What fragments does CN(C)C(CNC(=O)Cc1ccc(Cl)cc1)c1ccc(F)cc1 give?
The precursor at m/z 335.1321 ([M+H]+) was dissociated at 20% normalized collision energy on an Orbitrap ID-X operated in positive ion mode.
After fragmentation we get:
30-100%: 138.0710	290.0744
5-30%: 46.0649	335.1322
0-5%: 125.0153
